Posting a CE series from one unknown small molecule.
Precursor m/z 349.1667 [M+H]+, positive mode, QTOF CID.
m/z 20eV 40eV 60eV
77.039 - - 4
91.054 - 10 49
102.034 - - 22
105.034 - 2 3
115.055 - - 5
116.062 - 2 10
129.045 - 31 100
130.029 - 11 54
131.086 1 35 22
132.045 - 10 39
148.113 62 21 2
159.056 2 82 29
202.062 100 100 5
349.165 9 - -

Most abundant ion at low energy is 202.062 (C10H8N3O2+); at high energy it is 129.045 (C8H5N2+).
Give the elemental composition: C20H20N4O2. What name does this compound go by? N-[(4-oxo-3,4-dihydroquinazolin-2-yl)methyl]-3-phenylpyrrolidine-1-carboxamide. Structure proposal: O=C(NCc1nc2ccccc2c(=O)[nH]1)N1CCC(c2ccccc2)C1.
